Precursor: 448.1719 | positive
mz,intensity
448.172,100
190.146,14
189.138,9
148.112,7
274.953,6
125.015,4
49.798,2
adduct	[M+H]+
candidate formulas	C19H25ClF3N5O2 (-0.6 ppm), C17H36Cl2N3O2PS (+0.7 ppm), C22H29N3O3S2 (-0.9 ppm), C14H27F6N3O4S (+4.4 ppm); 97 CHNOPSFCl formulas within 5 ppm
formula	C22H29N3O3S2
rdbe	10
smiles	CCC(=O)N1CCc2sc(S(=O)(=O)N3CCN(c4cc(C)ccc4C)CC3)cc2C1
name	1-(2-{[4-(2,5-DIMETHYLPHENYL)PIPERAZIN-1-YL]SULFONYL}-4H,5H,6H,7H-THIENO[3,2-C]PYRIDIN-5-YL)PROPAN-1-ONE
instrument	Orbitrap ID-X
collision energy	20% (normalized)
